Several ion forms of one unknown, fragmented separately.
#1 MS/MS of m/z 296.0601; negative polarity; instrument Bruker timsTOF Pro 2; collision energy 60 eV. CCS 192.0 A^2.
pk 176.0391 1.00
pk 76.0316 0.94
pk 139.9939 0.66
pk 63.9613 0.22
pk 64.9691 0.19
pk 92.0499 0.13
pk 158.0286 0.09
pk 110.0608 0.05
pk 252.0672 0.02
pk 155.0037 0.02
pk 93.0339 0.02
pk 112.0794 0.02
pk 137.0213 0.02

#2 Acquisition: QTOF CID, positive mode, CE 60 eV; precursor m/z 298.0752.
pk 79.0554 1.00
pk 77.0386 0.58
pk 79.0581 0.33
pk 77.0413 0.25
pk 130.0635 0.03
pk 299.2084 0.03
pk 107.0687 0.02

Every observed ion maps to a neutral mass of 297.0674 from 296.0601 as [M-H]-; 297.0679 from 298.0752 as [M+H]+.
Formula	C13H15NO5S
Fragments	from the [M-H]- precursor, 176.0391 C6H10NO3S-, 139.9939 C6H4O2S-, 76.0316 C6H4-, 64.9691 HO2S-, 63.9613 O2S-
Smiles	O=C(O)c1ccc(S(=O)(=O)NC2CC3CCC2O3)cc1
Name	rac-4-{[(1R,2S,4S)-7-oxabicyclo[2.2.1]heptan-2-yl]sulfamoyl}benzoic acid
